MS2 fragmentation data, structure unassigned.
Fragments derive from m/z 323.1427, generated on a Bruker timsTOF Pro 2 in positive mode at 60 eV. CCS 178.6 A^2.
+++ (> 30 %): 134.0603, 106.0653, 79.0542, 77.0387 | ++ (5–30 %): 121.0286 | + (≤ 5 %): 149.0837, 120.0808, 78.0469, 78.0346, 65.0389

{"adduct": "[M+H]+", "formula": "C16H22N2O3S", "smiles": "CC(=O)N(C)c1ccc(C(=O)N2CC(C)S(=O)C(C)C2)cc1"}
